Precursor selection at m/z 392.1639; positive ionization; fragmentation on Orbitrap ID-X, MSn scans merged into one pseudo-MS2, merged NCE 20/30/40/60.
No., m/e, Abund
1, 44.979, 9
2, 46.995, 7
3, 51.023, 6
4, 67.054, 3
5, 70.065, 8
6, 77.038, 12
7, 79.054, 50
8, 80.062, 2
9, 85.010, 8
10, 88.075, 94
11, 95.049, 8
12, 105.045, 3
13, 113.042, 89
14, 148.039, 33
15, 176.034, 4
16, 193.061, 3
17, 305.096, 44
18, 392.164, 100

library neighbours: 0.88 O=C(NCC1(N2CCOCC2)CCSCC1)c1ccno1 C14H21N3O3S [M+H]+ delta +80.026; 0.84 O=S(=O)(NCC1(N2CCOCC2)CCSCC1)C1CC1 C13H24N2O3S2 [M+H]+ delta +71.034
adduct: [M+H]+
candidate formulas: C19H25N3O4S (+0.1 ppm), C15H29F3NO3PS (+2.1 ppm), C19H23ClFN5O (-2.3 ppm), C16H26FN3O5S (-2.8 ppm), C13H28Cl2FN5O3 (+3.3 ppm); 56 CHNOPSFCl formulas within 5 ppm
formula: C19H25N3O4S
diagnostic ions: 77.038 = phenyl
groups: amide; tertiary amine; thioether; benzene ring; morpholine
smiles: O=C(Cn1c(=O)oc2ccccc21)NCC1(N2CCOCC2)CCSCC1
